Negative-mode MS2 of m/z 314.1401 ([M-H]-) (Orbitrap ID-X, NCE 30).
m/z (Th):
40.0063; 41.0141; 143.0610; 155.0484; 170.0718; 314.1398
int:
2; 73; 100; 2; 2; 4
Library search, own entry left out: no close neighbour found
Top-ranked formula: C19H17N5
What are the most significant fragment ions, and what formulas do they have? 143.0610 C9H7N2-, 41.0141 CHN2-
Proposed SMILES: CC(N=C(NC#N)Nc1cccc2ncccc12)c1ccccc1
